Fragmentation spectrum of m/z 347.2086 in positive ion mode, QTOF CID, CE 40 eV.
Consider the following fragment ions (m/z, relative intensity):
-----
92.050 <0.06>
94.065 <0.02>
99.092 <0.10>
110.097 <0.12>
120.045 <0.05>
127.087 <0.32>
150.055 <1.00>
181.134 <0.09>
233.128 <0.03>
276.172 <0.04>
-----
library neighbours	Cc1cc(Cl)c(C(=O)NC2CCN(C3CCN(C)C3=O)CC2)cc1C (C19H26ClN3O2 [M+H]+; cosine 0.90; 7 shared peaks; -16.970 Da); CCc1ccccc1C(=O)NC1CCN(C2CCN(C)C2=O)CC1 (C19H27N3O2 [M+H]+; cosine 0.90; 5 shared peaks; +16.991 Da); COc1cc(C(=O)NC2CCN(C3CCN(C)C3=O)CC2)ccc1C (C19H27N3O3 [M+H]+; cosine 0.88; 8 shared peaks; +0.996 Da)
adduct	[M+H]+
neutral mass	346.2005
candidate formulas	C18H26N4O3 (+2.4 ppm), C18H29ClF2N2 (+7.5 ppm), C13H24F2N8O (-8.1 ppm); 26 CHNOPSFCl formulas within 10 ppm
formula	C18H26N4O3
smiles	COc1nc(C)ccc1C(=O)NC1CCN(C2CCN(C)C2=O)CC1
